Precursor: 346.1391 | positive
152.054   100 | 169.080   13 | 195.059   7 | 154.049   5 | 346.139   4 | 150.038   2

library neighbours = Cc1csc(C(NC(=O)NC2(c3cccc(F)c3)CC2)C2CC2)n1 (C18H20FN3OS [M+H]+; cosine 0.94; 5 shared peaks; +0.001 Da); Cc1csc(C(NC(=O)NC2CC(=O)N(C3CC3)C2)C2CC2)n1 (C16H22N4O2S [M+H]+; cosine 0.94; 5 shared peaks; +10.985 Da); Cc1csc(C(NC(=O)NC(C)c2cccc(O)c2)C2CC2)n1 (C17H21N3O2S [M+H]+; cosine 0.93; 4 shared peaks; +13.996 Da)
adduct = [M+H]+
neutral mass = 345.1311
formula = C18H20FN3OS
fragments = 195.059 C9H11N2OS+
smiles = Cc1csc(C(NC(=O)NC2(c3ccccc3F)CC2)C2CC2)n1
name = 1-[cyclopropyl(4-methyl-1,3-thiazol-2-yl)methyl]-3-[1-(2-fluorophenyl)cyclopropyl]urea
instrument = Bruker timsTOF Pro 2
collision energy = 20 eV
ccs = 177.0
